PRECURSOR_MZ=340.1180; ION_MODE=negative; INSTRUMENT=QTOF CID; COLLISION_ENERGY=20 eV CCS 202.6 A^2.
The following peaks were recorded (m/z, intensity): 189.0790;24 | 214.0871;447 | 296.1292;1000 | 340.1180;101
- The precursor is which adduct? [M-H]-
- How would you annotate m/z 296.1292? C18H18NO3-
- What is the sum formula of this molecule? C19H19NO5
- Structural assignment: COc1ccccc1Oc1ccc(NC(=O)C2(C(=O)O)CC2C)cc1
